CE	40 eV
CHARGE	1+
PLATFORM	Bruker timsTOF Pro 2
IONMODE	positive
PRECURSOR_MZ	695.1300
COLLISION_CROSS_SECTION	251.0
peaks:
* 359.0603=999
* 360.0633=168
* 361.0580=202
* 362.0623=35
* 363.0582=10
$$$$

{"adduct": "[2M+Na]+", "formula": "C16H17ClN2O2S"}
